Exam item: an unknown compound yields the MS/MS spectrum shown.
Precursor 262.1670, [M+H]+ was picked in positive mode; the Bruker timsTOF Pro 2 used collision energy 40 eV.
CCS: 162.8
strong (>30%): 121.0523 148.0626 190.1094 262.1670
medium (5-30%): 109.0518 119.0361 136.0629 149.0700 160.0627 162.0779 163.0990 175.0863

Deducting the [M+H]+ adduct from the precursor gives 262.1670 - 1.0073 = 261.1597 Da.
Got 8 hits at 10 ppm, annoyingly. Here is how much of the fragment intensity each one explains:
C10H20FN5O2 -1.5 ppm, 89%
C13H19N5O +2.9 ppm, 100%
C11H24N3O2P -3.4 ppm, 92%
C12H24ClN3O -4.1 ppm, 92%
Final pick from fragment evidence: C13H19N5O, at +2.9 ppm, RDBE 7.
Top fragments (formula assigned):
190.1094 C9H12N5+, loss of C4H8O
162.0779 C7H8N5+, loss of C6H12O
160.0627 C7H6N5+, loss of C6H14O
148.0626 C6H6N5+, loss of C7H14O
136.0629 C5H6N5+, loss of C8H14O
121.0523 C5H5N4+, loss of C8H15NO
119.0361 C5H3N4+, loss of C8H17NO
Substructures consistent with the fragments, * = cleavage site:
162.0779 *CN(C*)c1ncnc2[nH]ncc12
160.0627 *CN(C*)c1ncnc2[nH]ncc12
136.0629 *N(*)c1ncnc2[nH]ncc12
121.0523 *c1ncnc2[nH]ncc12
Candidate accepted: CCC1CN(c2ncnc3[nH]ncc23)CC(CC)O1, C13H19N5O.
